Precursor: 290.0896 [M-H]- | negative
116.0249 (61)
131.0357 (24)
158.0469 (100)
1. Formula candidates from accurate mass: C11H21Cl2F2NO (+0.2 ppm), C12H13N5O4 (+0.4 ppm), C12H21NO3S2 (+2.0 ppm), C8H17F3N3O3P (+3.1 ppm), C13H9N9 (-4.2 ppm); 16 CHNOPSFCl formulas within 5 ppm
2. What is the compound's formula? C12H13N5O4
3. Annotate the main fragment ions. 158.0469 C7H4N5-; 131.0357 C6H3N4-; 116.0249 C6H2N3-
4. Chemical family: Pyrrolopyrimidine nucleosides and nucleotides
5. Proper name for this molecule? Toyocamycin
6. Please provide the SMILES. N#Cc1cn(C2OC(CO)C(O)C2O)c2ncnc(N)c12
7. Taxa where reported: Streptomyces diastatochromogenes, Streptomyces toyocaensis, Streptomyces sparsogenes, Streptomyces rimosus
8. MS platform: Orbitrap ID-X
9. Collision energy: NCE 60
